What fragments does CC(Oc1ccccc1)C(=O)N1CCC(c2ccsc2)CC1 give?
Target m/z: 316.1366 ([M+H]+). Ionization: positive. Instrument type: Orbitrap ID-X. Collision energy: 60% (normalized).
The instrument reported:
strong (>30%): 56.049 [C3H6N+] 57.057 [C3H7N+] 84.081 [C5H10N+] 121.065 [C8H9O+] 124.034 [C7H8S+] 152.053 [C8H10NS+]
medium (5-30%): 93.070 [C7H9+] 168.084 [C9H14NS+]
